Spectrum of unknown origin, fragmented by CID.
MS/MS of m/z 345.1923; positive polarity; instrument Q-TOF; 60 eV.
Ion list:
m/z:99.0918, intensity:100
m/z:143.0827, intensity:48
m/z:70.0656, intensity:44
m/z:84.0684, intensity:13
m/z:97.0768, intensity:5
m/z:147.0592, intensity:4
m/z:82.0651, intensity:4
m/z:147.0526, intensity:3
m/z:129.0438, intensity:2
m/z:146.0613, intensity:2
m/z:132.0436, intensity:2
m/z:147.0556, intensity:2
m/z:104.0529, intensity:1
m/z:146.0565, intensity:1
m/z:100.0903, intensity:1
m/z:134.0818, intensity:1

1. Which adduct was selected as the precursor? [M+H]+
2. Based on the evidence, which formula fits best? C18H24N4O3
3. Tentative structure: C1CN(Cc2nc3ccccc3c(=O)[nH]2)CCN1C(=O)OC(C)(C)C
4. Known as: tert-butyl 4-[(4-oxo-3,4-dihydroquinazolin-2-yl)methyl]piperazine-1-carboxylate
